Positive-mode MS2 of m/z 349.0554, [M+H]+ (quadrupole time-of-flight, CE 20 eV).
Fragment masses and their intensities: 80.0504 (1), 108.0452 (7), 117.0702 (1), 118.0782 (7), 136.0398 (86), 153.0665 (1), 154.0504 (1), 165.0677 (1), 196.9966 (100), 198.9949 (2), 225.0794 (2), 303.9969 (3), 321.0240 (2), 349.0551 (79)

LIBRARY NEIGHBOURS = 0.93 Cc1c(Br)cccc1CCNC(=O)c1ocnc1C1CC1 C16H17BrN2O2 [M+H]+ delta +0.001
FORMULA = C16H17BrN2O2
FRAGMENTS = 303.9969 C14H11BrNO2+, 196.9966 C9H10Br+, 136.0398 C7H6NO2+, 118.0782 C9H10+, 108.0452 C6H6NO+
SMILES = Cc1c(Br)cccc1CCNC(=O)c1ncoc1C1CC1
